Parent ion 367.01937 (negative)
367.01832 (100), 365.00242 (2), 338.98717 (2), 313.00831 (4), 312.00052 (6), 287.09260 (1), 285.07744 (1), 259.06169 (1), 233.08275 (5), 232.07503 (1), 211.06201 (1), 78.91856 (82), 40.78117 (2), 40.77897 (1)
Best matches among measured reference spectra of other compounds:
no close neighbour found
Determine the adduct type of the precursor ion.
[M-H]-
Molecular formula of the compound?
C17H13BrN4O
Which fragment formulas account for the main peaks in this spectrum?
313.00831 C14H10BrN4-, 233.08275 C14H9N4-, 78.91856 Br-
Any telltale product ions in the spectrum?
78.91856 = bromide
NPClassifier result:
Alkaloids; Anthranilic acid alkaloids; Acridone alkaloids
What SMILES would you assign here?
C=CC(=O)Nc1ccc2ncnc(Nc3cccc(Br)c3)c2c1
Which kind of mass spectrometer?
Orbitrap ID-X
CE:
stepped or merged NCE 20/45/60
